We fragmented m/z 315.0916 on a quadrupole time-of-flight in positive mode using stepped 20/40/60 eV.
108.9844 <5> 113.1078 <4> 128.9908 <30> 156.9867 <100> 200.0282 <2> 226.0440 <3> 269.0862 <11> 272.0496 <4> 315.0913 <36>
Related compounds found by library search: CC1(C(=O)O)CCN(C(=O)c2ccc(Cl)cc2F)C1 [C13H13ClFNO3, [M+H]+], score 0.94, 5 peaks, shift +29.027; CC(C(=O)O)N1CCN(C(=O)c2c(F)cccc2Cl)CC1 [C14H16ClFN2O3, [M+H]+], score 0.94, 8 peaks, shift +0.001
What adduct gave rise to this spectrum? [M+H]+
Molecule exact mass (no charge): 314.0833
Best-fit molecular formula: C14H16ClFN2O3
Which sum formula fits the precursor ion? C14H17ClFN2O3+
Main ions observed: 269.0862 C13H15ClFN2O+; 156.9867 C7H3ClFO+; 128.9908 C6H3ClF+
Which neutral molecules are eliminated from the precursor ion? CH2O2 (formic acid (or H2O + CO)) to 269.0862
Identify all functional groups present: carboxylic acid; amide; tertiary amine; benzene ring; piperazine; aryl fluoride; aryl chloride
Tentative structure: CC(C(=O)O)N1CCN(C(=O)c2ccc(F)cc2Cl)CC1
